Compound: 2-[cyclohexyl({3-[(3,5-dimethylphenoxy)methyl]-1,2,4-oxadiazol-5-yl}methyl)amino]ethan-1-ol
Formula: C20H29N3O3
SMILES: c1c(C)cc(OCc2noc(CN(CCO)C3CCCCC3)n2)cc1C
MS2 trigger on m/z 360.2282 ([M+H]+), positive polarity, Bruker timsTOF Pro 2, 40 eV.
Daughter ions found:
74.061(23.2) [C3H8NO+]
83.086(10.4) [C6H11+]
156.139(100.0) [C9H18NO+]
CCS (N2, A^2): 185.9
